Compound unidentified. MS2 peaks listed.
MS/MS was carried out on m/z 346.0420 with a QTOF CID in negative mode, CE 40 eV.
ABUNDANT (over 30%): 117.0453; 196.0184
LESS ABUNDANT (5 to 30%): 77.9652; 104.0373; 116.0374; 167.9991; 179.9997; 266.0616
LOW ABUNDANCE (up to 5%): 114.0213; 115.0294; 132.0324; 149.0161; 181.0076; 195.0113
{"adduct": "[M-H]-", "formula": "C16H14ClN3O2S", "name": "4-[(5-chloro-2,3-dihydro-1H-inden-1-yl)amino]-3-cyanobenzene-1-sulfonamide", "smiles": "C(#N)c1cc(S(N)(=O)=O)ccc1NC1CCc2cc(Cl)ccc21"}
